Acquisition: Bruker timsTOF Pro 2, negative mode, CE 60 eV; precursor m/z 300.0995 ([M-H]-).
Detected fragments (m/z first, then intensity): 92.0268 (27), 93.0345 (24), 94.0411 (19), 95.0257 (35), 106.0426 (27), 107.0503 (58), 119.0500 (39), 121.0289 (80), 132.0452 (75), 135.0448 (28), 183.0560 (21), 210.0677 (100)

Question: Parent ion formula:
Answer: C15H14N3O4-
Question: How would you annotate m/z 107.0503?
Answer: C7H7O-
Question: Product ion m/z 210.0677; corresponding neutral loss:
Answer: C3H6O3
Question: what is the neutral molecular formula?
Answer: C15H15N3O4
Question: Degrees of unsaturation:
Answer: 10
Question: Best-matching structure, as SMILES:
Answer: O=C(O)c1cnc(N2CCOC(c3cccc(O)c3)C2)cn1
Question: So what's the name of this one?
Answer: 5-[2-(3-hydroxyphenyl)morpholin-4-yl]pyrazine-2-carboxylic acid
